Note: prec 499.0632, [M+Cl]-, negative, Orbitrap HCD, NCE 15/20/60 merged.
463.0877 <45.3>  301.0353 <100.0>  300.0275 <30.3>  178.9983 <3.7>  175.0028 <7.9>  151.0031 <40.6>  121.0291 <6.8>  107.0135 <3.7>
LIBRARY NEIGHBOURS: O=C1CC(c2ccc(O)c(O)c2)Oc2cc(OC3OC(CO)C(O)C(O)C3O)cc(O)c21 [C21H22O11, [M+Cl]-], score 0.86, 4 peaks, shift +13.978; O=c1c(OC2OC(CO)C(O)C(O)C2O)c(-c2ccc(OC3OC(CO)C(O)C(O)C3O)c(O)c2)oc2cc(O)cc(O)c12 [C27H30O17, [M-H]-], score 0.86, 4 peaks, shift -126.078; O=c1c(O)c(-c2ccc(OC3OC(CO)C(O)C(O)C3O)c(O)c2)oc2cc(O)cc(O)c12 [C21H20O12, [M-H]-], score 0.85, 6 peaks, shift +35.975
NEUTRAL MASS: 464.0955
CANDIDATE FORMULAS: C12H17ClF4N8O5 (-1.8 ppm), C12H23Cl2FN8O4S (+3.0 ppm), C21H20O12 (-3.6 ppm); 202 CHNOPSFCl formulas within 5 ppm
FORMULA: C21H20O12
NEUTRAL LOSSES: ClH (hydrogen chloride) to 463.0877
CLASS: Phenylpropanoids and polyketides / Flavonoids
NP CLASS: Shikimates and Phenylpropanoids > Flavonoids
SMILES: O=c1c(O)c(-c2ccc(O)c(O)c2)oc2cc(OC3OC(CO)C(O)C(O)C3O)cc(O)c12
NAME: Quercimeritrin
REPORTED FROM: Salix purpurea, Salix pentandroides, Salix caprea, among others
